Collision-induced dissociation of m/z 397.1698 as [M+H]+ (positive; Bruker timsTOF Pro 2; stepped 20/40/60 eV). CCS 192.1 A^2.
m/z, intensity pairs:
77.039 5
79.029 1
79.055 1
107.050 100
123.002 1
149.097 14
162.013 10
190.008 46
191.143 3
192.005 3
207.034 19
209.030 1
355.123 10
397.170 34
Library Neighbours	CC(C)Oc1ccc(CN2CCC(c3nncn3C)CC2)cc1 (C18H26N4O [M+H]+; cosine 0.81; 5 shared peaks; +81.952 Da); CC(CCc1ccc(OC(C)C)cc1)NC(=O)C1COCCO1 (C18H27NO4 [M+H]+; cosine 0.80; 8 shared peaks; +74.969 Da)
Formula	C21H24N4O2S
Diagnostic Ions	107.050 = hydroxybenzyl, 77.039 = phenyl
Smiles	CC(CCc1ccc(OC(C)C)cc1)NC(=O)c1csc(-c2ncccn2)n1
Name	N-{4-[4-(propan-2-yloxy)phenyl]butan-2-yl}-2-(pyrimidin-2-yl)-1,3-thiazole-4-carboxamide
